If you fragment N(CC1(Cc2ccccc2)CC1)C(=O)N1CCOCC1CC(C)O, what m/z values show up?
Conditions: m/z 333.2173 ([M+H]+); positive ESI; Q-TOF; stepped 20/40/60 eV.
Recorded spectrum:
mz, RA, ion
86.060, 0.852, C4H8NO+
91.055, 0.131, C7H7+
128.107, 0.148, C7H14NO+
130.050, 0.172, 
145.102, 0.097, C11H13+
146.118, 1.000, C7H16NO2+
162.128, 0.097, C11H16N+
333.218, 0.492, C19H29N2O3+
Collision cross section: 177.4
